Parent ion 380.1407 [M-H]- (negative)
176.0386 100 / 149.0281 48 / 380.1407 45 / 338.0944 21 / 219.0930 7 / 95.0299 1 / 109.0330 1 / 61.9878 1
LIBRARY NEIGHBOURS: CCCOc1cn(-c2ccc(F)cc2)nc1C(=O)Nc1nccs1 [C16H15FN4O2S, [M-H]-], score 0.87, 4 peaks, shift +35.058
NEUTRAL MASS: 381.1489
FORMULA: C21H20FN3O3
PRECURSOR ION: C21H19FN3O3-
FRAGMENTS: 338.0944 C18H13FN3O3-; 176.0386 C9H5FN2O-
SMILES: CCCOc1cn(-c2ccc(F)cc2)nc1C(=O)Nc1cccc(C(C)=O)c1
INSTRUMENT: Orbitrap ID-X, MSn scans merged into one pseudo-MS2
COLLISION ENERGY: stepped or merged NCE 20/30/40/60
